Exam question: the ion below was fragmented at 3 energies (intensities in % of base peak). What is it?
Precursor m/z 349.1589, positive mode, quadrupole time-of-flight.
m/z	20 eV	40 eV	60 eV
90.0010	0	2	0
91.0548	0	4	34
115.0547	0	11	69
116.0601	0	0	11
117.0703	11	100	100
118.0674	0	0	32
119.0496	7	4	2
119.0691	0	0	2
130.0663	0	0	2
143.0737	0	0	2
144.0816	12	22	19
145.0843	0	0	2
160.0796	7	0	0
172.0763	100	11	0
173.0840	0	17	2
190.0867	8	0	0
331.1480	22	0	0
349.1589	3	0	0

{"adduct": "[M+H]+", "fragments": "331.1480 C18H23N2O2S+; 173.0840 C11H11NO+; 172.0763 C11H10NO+; 144.0816 C10H10N+; 118.0674 C5H12NS+; 91.0548 C7H7+", "formula": "C18H24N2O3S", "name": "2-{[2-(4-methylphenyl)-1,3-oxazol-4-yl]methanesulfinyl}-N-(pentan-3-yl)acetamide", "smiles": "CCC(CC)NC(=O)CS(=O)Cc1coc(-c2ccc(C)cc2)n1"}
